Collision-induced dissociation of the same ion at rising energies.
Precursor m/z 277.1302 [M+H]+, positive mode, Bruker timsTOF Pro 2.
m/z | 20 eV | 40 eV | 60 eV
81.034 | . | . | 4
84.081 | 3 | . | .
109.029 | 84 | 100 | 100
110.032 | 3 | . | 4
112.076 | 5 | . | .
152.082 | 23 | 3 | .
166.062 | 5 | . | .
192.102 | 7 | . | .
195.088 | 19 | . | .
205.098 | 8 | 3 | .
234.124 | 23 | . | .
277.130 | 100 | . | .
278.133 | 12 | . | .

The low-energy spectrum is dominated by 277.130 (C13H17N4O3+), the high-energy spectrum by 109.029 (C6H5O2+).
FRAGMENTS: 234.124 C12H16N3O2+, 195.088 C8H11N4O2+, 152.082 C7H10N3O+, 109.029 C6H5O2+
FORMULA: C13H16N4O3
SMILES: Cc1cocc1C(=O)N1CCCC(c2nnc(N)o2)C1
NAME: 5-[1-(4-methylfuran-3-carbonyl)piperidin-3-yl]-1,3,4-oxadiazol-2-amine
